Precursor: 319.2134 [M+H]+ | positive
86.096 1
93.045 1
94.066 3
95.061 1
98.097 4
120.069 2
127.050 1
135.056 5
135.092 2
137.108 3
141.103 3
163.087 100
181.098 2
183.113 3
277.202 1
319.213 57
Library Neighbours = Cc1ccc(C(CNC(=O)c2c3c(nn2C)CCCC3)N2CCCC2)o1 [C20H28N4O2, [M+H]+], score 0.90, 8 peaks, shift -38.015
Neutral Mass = 318.2056
Formula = C17H26N4O2
Fragments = 183.113 C9H15N2O2+, 163.087 C9H11N2O+, 135.056 C7H7N2O+
Smiles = Cn1nc2c(c1C(=O)N1CCCCCNC(=O)CC1)CCCC2
Name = 5-(2-methyl-4,5,6,7-tetrahydro-2H-indazole-3-carbonyl)-1,5-diazecan-2-one
Instrument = Bruker timsTOF Pro 2
Collision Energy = 20/40/60 eV combined
Ccs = 175.1
